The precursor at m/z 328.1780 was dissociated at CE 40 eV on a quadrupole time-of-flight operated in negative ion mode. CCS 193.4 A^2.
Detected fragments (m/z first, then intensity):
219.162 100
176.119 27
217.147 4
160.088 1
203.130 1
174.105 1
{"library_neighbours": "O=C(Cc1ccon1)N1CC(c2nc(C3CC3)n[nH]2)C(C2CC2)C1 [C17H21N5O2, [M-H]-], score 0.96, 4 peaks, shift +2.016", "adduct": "[M-H]-", "neutral_mass": "329.1852", "formula": "C17H23N5O2", "precursor_ion": "C17H22N5O2-", "fragments": "219.162 C12H19N4-; 217.147 C12H17N4-; 176.119 C10H14N3-", "groups": "amide; pyrrolidine", "smiles": "CC(C)c1n[nH]c(C2CN(C(=O)Cc3ccon3)CC2C2CC2)n1"}
